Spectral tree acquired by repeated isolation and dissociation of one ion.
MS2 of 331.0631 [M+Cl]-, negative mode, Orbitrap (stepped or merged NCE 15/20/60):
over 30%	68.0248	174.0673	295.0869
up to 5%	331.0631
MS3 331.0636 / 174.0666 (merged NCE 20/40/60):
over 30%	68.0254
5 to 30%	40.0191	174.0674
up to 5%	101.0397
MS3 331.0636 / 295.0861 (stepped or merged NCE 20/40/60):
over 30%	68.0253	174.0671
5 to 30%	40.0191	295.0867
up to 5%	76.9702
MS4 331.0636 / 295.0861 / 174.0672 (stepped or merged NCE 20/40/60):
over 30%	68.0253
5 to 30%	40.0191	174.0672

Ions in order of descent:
C12H16ClN4O3S-, minus C3H8ClNO2S gives C9H8N3O-
C12H16ClN4O3S-, minus ClH gives C12H15N4O3S-, minus C3H7NO2S gives C9H8N3O-
State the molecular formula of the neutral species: C12H16N4O3S. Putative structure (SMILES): CS(=O)(=O)NCCn1cc(C(O)c2ccccc2)nn1.
